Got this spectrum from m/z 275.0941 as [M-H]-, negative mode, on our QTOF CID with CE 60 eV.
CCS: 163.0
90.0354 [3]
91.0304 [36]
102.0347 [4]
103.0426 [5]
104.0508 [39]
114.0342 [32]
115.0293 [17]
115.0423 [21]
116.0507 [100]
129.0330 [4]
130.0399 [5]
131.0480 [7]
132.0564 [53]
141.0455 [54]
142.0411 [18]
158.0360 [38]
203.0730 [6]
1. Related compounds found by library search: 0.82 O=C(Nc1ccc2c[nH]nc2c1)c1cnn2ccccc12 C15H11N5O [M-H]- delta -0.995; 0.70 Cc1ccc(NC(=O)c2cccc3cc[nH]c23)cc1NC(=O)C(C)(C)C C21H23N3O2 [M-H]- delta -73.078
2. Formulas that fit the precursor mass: C16H12N4O (+1.0 ppm), C6H18F2N6S2 (+4.1 ppm), C14H17N2O2P (-5.0 ppm), C15H16O5 (+5.8 ppm), C12H20O5S (-6.4 ppm); 28 CHNOPSFCl formulas within 10 ppm
3. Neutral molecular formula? C16H12N4O
4. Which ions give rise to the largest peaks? 158.0360 C8H4N3O-, 141.0455 C9H5N2-, 132.0564 C7H6N3-, 116.0507 C8H6N-, 114.0342 C8H4N-
5. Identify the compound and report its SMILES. O=C(Nc1ccc2c[nH]nc2c1)c1cccc2cc[nH]c12
